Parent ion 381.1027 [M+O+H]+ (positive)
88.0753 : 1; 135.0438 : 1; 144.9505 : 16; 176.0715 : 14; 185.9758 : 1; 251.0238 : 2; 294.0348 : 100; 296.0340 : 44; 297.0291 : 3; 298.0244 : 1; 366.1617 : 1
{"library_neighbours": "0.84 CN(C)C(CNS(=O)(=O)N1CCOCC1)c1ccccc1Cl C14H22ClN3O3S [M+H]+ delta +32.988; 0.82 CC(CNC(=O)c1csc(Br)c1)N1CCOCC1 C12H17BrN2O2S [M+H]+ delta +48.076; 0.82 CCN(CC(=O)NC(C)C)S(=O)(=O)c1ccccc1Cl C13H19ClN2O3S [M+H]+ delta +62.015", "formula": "C18H21ClN2O2S", "name": "5-chloro-N-[2-(2-methoxyphenyl)-2-(pyrrolidin-1-yl)ethyl]thiophene-2-carboxamide", "smiles": "COc1ccccc1C(CNC(=O)c1ccc(Cl)s1)N1CCCC1", "instrument": "Bruker timsTOF Pro 2", "collision_energy": "20 eV", "ccs": "189.0"}
